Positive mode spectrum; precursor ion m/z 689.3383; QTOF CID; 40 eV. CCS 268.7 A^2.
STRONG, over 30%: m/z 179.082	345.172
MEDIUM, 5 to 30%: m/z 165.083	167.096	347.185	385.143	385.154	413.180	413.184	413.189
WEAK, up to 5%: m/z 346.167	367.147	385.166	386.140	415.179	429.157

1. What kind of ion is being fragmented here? [2M+H]+
2. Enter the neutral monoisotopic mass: 344.1649
3. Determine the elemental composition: C18H21FN4O2
4. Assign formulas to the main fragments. 167.096 C9H12FN2+
5. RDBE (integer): 10
6. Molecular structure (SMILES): CC1Cc2c(C(=O)N3CCN(C)c4cc(F)ccc43)n[nH]c2C(C)O1
